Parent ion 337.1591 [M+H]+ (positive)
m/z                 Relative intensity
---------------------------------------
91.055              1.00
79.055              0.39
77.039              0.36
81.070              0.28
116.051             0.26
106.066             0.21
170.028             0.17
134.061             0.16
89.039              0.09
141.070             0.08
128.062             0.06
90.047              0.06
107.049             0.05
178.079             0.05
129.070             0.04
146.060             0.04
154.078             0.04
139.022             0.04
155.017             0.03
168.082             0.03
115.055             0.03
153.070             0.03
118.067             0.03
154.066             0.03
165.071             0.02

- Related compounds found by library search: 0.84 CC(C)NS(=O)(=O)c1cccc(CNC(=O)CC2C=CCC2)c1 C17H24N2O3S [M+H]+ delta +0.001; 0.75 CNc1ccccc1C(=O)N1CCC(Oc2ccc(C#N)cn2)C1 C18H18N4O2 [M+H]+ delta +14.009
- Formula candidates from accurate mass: C16H29ClO3S (-2.3 ppm), C17H24N2O3S (+3.2 ppm), C17H24F4S (-4.9 ppm), C19H22F2O3 (-5.6 ppm); 49 CHNOPSFCl formulas within 10 ppm
- MolecularFormula: C17H24N2O3S
- Can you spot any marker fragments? 91.055 = benzyl/tropylium; 77.039 = phenyl
- What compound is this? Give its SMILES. CC(C)NS(=O)(=O)c1cccc(CNC(=O)C2CC=CCC2)c1
- Instrument: Bruker timsTOF Pro 2
- Which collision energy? 60 eV
